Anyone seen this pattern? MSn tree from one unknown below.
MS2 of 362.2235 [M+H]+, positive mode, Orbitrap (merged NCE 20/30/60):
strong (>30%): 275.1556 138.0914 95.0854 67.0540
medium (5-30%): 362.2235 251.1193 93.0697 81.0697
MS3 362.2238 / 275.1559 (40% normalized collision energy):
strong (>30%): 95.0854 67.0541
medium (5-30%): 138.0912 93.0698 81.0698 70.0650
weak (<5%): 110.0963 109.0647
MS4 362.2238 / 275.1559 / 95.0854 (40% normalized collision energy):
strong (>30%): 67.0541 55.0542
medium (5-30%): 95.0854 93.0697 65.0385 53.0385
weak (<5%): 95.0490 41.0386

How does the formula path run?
C20H29FN3O2+, minus C4H9NO gives C16H20FN2O+, minus C9H9FN2O gives C7H11+
Empirical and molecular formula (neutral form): C20H28FN3O2
Canonical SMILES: O=C(NCC(c1ccccc1F)N1CCOCC1)N1CCC(C2CC2)C1
